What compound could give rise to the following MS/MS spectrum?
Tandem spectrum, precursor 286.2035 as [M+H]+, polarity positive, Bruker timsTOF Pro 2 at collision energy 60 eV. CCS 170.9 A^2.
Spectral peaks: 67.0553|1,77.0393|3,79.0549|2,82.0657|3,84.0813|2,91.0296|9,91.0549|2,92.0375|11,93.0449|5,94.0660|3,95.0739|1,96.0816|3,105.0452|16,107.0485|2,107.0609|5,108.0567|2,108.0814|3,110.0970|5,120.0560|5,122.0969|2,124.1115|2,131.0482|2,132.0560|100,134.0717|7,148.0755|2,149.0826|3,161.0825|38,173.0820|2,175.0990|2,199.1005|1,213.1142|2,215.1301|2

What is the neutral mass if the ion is [M+H]+? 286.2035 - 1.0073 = 285.1962 Da.
Formula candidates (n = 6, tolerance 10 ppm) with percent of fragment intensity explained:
C13H24FN5O -0.9 ppm, 23%
C16H23N5 +3.1 ppm, 97%
C15H27NO4 +7.8 ppm, 11%
C13H27N5S -8.7 ppm, 21%
Most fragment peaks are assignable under C16H23N5, so it is kept (+3.1 ppm, RDBE 8).
Peak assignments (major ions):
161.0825 C8H9N4+, loss of C8H15N
149.0826 C7H9N4+, loss of C9H15N
134.0717 C7H8N3+, loss of C9H16N2
132.0560 C7H6N3+, loss of C9H18N2
120.0560 C6H6N3+, loss of C10H18N2
110.0970 C7H12N+, loss of C9H12N4
108.0814 C7H10N+, loss of C9H14N4
94.0660 C6H8N+, loss of C10H16N4
Each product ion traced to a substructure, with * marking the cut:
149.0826 *N(*)c1nc(C)nc2[nH]ccc12
134.0717 *c1nc(C)nc2[nH]ccc12
132.0560 *c1nc(C)nc2[nH]ccc12
120.0560 *c1nc(*)c2cc[nH]c2n1
The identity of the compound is Cc1nc(N2CCC3(CCCN(C)C3)C2)c2cc[nH]c2n1, formula C16H23N5.
